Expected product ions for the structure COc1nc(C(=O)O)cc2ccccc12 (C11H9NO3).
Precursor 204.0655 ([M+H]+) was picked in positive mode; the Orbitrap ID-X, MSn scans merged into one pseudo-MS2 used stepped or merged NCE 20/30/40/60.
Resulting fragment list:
104.0493	9
115.0415	24
116.0494	9
133.0521	26
143.0364	74
161.0470	24
176.0706	100
204.0655	50
